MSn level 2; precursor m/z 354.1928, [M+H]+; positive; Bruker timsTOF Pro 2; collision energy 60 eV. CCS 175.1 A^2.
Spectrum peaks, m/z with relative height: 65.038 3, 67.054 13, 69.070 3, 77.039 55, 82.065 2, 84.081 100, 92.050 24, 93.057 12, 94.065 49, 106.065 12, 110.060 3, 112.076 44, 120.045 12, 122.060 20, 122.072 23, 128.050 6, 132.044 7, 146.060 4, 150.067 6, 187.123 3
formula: C19H23N5O2
smiles: O=C(Nc1ccccc1)C1CCCN(C(=O)C2CCc3[nH]nnc3C2)C1
